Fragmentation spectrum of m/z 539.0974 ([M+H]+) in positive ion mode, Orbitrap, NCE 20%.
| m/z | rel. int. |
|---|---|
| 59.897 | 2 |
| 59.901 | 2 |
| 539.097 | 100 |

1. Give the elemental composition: C30H18O10
2. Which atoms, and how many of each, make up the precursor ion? C30H19O10+
